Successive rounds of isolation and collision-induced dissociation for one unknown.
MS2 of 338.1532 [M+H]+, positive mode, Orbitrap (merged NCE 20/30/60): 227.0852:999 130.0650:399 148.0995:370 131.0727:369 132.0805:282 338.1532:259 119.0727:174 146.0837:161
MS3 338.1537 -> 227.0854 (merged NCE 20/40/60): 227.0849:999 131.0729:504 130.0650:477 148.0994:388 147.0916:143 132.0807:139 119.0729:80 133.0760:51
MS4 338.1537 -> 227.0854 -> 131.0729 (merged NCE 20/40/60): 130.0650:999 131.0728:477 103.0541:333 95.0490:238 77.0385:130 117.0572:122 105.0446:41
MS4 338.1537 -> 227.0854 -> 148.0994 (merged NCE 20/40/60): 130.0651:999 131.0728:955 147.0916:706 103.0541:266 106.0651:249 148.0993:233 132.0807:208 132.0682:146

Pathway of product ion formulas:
C16H24N3O3S+ -(C6H9NO)-> C10H15N2O2S+ -(CH6NO2S)-> C9H9N+
C16H24N3O3S+ -(C6H9NO)-> C10H15N2O2S+ -(CH3O2S)-> C9H12N2+
Question: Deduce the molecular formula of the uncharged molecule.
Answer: C16H23N3O3S
Question: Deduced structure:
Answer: CS(=O)(=O)Nc1cccc2c1CCN(C(=O)NCC1CCC1)C2
